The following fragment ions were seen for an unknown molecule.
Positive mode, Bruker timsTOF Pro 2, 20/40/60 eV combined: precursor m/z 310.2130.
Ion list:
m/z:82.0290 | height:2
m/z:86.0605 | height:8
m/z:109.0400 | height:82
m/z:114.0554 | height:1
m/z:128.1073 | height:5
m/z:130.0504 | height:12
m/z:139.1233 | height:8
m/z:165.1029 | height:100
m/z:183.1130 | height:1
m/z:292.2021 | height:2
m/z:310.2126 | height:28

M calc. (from [M+H]+): 310.2130 - 1.0073 = 309.2057 Da
Only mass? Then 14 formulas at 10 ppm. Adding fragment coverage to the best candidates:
C9H27N9OS -0.7 ppm, 10%
C16H27N3O3 +1.6 ppm, 100%
C14H29F2N3S +2.3 ppm, 9%
C10H28N7O2P +4.9 ppm, 11%
C9H24FN9O2 +6.5 ppm, 11%
Given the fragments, C16H27N3O3 is the most plausible formula (+1.6 ppm; RDBE 5).
Breaking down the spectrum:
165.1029 C9H13N2O+, loss of C7H15NO2
139.1233 C8H15N2+, loss of C8H13NO3
128.1073 C7H14NO+, loss of C9H14N2O2
109.0400 C5H5N2O+, loss of C11H23NO2
86.0605 C4H8NO+, loss of C12H20N2O2
Cleaved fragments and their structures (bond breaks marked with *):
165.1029 *C(=O)c1cn(CCCC)nc1C
139.1233 *c1cn(CCCC)nc1C
128.1073 *C(C)CC1COCCN1*
109.0400 *C(=O)c1cn(*)nc1C
Note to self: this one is CCCCn1cc(C(=O)N2CCOCC2CC(C)O)c(C)n1, C16H27N3O3.
